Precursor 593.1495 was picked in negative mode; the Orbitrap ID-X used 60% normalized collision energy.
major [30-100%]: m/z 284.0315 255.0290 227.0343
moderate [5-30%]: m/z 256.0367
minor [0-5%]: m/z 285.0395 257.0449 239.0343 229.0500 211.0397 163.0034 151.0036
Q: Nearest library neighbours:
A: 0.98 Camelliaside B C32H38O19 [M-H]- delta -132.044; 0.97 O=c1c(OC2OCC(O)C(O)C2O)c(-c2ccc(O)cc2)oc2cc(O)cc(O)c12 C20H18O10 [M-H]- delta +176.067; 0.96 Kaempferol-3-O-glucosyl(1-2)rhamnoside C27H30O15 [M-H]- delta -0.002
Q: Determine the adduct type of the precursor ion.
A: [M-H]-
Q: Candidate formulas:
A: C15H30F4N6O12S (-1.8 ppm), C21H37ClFN2O10PS (-1.9 ppm), C27H30O15 (-2.9 ppm); 452 CHNOPSFCl formulas within 5 ppm
Q: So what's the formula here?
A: C27H30O15
Q: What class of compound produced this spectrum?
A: Phenylpropanoids and polyketides > Flavonoids > Flavonoid glycosides
Q: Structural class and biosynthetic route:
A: Shikimates and Phenylpropanoids > Flavonoids
Q: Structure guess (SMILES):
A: CC1OC(OC2C(Oc3c(-c4ccc(O)cc4)oc4cc(O)cc(O)c4c3=O)OC(CO)C(O)C2O)C(O)C(O)C1O
Q: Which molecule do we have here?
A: kaempferol 3-neohesperidoside
Q: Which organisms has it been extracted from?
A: Ginkgo biloba, Clitoria ternatea, Allium ursinum, Mallotus metcalfianus, among others
